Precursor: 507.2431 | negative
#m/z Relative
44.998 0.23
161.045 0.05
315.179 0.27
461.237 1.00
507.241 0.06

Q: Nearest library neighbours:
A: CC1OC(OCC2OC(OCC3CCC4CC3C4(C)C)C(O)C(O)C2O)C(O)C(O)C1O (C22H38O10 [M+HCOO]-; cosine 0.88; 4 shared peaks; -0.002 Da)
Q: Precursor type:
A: [M+HCOO]-
Q: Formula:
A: C22H38O10
Q: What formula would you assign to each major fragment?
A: 461.237 C22H37O10-, 315.179 C16H27O6-, 161.045 C6H9O5-, 44.998 CHO2-
Q: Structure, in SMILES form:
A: CC1=CCC(C(C)(C)OC2OC(COC3OC(C)C(O)C(O)C3O)C(O)C(O)C2O)CC1
Q: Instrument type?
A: Orbitrap ID-X
Q: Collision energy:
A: NCE 20
